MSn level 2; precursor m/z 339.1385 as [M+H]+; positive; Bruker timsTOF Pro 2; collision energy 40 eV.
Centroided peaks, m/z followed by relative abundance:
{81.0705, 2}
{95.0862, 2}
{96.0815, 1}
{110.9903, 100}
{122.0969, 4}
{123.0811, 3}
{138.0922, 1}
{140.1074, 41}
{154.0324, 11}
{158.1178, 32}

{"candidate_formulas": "C13H20F6O3 (-1.3 ppm), C16H22N2O4S (+3.5 ppm), C14H24FO6P (+5.2 ppm); 65 CHNOPSFCl formulas within 10 ppm", "formula": "C16H22N2O4S", "fragments": "158.1178 C8H16NO2+, 140.1074 C8H14NO+, 110.9903 C5H3OS+", "smiles": "CC(NC(=O)c1cccs1)C(=O)N1CCCCC1CCC(=O)O"}
